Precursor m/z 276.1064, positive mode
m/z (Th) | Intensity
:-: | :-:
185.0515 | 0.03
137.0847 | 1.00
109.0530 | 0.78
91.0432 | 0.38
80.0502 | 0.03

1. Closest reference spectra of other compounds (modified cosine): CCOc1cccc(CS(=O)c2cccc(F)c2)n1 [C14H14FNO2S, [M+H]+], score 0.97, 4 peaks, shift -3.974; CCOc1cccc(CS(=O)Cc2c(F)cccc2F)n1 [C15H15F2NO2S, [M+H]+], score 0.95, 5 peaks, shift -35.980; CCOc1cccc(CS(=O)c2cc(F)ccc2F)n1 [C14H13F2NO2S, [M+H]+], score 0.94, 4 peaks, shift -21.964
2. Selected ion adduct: [M+H]+
3. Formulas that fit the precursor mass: C8H17N7S2 (+1.6 ppm), C7H19ClFN5OS (+3.0 ppm), C15H17NO2S (+4.1 ppm); 26 CHNOPSFCl formulas within 10 ppm
4. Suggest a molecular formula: C15H17NO2S
5. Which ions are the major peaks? 137.0847 C8H11NO+; 109.0530 C6H7NO+; 91.0432 C6H5N+
6. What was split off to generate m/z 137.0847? C7H7OS
7. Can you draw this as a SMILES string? CCOc1cccc(CS(=O)Cc2ccccc2)n1
8. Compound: 2-ethoxy-6-(phenylmethanesulfinylmethyl)pyridine
9. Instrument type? Bruker timsTOF Pro 2
10. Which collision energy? 20/40/60 eV combined
11. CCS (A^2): 157.3
